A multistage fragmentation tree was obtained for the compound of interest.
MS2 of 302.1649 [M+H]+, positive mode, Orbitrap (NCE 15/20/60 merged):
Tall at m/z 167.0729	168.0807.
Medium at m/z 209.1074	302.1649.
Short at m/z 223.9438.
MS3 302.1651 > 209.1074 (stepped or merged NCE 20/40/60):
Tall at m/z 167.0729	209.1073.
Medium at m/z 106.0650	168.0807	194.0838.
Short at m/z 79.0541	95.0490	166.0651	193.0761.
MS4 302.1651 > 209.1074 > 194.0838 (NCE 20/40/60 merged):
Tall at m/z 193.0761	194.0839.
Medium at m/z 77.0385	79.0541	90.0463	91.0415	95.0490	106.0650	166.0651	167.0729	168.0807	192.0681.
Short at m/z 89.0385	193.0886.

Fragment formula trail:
C20H20N3+ -(C6H7N)-> C14H13N2+ -(CH3)-> C13H10N2+
FORMULA: C20H19N3
SMILES: CC(=NN(c1ccccc1)c1ccccc1)c1ccc(N)cc1
NAME: 4-[(1E)-1-(diphenylhydrazinylidene)ethyl]aniline
